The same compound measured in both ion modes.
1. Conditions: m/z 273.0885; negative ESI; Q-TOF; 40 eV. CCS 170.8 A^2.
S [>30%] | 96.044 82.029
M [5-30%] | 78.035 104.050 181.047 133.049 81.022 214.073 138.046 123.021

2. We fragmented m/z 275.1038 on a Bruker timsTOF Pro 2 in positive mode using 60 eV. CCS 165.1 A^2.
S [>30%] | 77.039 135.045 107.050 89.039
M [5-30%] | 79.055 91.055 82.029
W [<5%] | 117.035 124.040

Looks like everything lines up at 274.0958 from 273.0885 as [M-H]-, 274.0965 from 275.1038 as [M+H]+ neutral.
Elemental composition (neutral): C14H14N2O4. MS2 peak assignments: from the [M+H]+ precursor, 135.045 C8H7O2+, 107.050 C7H7O+, 89.039 C7H5+, 79.055 C6H7+, 77.039 C6H5+. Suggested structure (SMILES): Cc1noc(C)c1C(=O)NCc1cccc(C(=O)O)c1.
